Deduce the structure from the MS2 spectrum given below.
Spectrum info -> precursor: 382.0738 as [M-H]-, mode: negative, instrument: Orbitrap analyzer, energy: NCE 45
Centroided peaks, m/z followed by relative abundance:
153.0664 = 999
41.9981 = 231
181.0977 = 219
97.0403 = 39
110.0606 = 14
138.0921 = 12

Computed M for [M-H]-: 382.0738 + 1.0073 = 383.0811
Mass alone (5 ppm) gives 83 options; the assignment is C17H19Cl2N3O3, error +1.9 ppm, RDBE 9.
Observed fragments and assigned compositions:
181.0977 C9H13N2O2-, loss of C8H5Cl2NO
153.0664 C7H9N2O2-, loss of C10H9Cl2NO
97.0403 C4H5N2O-, loss of C13H13Cl2NO2
41.9981 CNO-, loss of C16H18Cl2N2O2; cyanate
Substructure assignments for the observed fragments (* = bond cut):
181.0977 *C(C)N1C(=O)NC2(CCCC2)C1=O
153.0664 *N1C(=O)NC2(CCCC2)C1=O
ID: CC(C(=O)NCc1ccc(Cl)cc1Cl)N1C(=O)NC2(CCCC2)C1=O  FORMULA: C17H19Cl2N3O3
